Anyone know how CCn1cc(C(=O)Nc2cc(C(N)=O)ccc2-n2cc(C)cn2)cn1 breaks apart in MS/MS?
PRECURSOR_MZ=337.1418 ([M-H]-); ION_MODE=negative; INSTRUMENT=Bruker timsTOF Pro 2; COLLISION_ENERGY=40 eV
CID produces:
mz,intensity
188.083,100
81.046,60
145.077,37
186.068,24
170.072,23
173.060,22
215.094,12
95.061,7
130.053,6
241.074,4
198.067,3
143.060,3
Collision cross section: 185.8
